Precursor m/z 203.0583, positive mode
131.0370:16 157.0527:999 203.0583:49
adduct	[M+H]+
formula	C8H11ClN2O2
fragments	157.0527 C7H10ClN2+
smiles	Cc1nn(C(C)C(=O)O)c(C)c1Cl
name	2-(4-chloro-3,5-dimethyl-1H-pyrazol-1-yl)propanoic acid
instrument	Orbitrap ID-X
collision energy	NCE 30
